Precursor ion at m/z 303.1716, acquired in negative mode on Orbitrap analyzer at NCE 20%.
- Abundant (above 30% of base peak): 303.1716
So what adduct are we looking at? [M-H]-. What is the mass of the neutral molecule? 304.1787. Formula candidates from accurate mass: C17H24N2O3 (+0.6 ppm), C14H25FN2O4 (-3.2 ppm), C11H25N6O2P (+4.0 ppm); 8 CHNOPSFCl formulas within 5 ppm. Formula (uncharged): C17H24N2O3.
